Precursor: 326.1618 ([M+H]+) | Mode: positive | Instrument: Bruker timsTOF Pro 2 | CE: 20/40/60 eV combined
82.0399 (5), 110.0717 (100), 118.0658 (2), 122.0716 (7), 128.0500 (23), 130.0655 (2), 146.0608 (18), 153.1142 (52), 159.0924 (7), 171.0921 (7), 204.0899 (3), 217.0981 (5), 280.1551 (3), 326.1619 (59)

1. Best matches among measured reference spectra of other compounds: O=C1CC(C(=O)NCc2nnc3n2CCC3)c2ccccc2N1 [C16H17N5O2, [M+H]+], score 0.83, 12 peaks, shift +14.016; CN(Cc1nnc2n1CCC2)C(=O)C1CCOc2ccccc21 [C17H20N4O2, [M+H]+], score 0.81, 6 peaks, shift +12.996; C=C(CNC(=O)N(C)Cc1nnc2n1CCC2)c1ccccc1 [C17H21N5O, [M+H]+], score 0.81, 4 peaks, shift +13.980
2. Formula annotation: C17H19N5O2
3. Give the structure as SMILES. O=C(C1CC(=O)Nc2ccccc21)N(C)Cc1nnc2n1CCC2
